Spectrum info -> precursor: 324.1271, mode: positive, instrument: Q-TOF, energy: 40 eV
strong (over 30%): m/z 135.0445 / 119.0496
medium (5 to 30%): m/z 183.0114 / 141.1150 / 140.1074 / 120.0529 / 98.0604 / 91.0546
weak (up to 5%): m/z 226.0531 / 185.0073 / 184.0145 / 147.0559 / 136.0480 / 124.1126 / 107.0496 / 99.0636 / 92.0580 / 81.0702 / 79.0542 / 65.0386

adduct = [M+H]+
formula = C16H21NO4S
smiles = C1CCCC2C1OCCN2S(=O)(=O)c1ccc2c(c1)CCO2
